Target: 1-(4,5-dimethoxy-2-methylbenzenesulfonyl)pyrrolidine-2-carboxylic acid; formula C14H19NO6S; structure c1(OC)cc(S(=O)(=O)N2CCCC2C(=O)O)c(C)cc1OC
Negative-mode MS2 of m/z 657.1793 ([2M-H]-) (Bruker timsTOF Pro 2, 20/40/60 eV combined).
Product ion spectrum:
328.087 100
215.038 79
151.081 4
151.075 6
136.054 5
121.030 4
CCS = 236.1
